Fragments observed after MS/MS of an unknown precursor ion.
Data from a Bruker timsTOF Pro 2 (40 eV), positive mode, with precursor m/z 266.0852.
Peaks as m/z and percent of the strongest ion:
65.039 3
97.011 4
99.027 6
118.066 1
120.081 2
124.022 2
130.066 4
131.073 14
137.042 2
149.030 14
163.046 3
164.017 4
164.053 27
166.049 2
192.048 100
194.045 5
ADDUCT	[M+H]+
NEUTRAL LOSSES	C3H6O2 (C3H6O2 (methyl acetate or propionic acid)) to 192.048
FORMULA	C13H15NO3S
SMILES	CCOC(=O)C(C)(C)c1csc(-c2ccco2)n1
